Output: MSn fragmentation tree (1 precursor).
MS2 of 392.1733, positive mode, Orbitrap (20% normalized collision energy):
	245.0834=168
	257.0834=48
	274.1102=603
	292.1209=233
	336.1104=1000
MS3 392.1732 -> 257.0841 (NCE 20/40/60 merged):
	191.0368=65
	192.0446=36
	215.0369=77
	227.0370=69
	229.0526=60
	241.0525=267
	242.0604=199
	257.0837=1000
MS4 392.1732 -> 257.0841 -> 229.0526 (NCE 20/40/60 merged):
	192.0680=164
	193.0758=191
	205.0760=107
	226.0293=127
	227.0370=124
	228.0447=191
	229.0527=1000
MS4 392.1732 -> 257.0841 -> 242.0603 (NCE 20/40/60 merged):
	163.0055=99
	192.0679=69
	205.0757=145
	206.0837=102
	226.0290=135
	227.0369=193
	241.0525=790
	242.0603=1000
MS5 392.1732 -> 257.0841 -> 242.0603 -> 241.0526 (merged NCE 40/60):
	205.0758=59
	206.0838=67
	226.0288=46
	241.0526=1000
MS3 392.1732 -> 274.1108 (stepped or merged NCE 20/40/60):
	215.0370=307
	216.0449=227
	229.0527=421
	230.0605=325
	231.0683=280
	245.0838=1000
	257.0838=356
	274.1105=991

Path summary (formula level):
C20H27ClN3O3+ -(C5H13NO3)-> C15H14ClN2+ -(C2H4)-> C13H10ClN2+
C20H27ClN3O3+ -(C5H13NO3)-> C15H14ClN2+ -(CH3)-> C14H11ClN2+ -(H)-> C14H10ClN2+
C20H27ClN3O3+ -(C5H10O3)-> C15H17ClN3+
- Ion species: [M+H]+
- Deduce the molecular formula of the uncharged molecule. C20H26ClN3O3
- Write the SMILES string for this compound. CC(C)(C)OC(=O)N1CCC(C(C)(O)c2ccc3cnc(Cl)cc3n2)CC1
